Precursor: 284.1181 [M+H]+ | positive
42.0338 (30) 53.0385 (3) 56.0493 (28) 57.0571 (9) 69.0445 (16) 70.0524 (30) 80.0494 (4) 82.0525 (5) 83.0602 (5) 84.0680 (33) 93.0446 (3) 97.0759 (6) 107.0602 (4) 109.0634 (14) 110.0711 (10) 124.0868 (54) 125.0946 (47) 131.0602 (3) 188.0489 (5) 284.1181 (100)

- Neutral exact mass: 283.1103
- Assigned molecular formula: C11H17N5O2S
- Main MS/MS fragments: 125.0946 C6H11N3+, 124.0868 C6H10N3+, 109.0634 C5H7N3+
- 2D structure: CCc1nn(C)cc1NS(=O)(=O)c1c(C)cnn1C
- MS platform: Orbitrap ID-X, MSn scans merged into one pseudo-MS2
- CE: NCE 20/30/40/60 merged
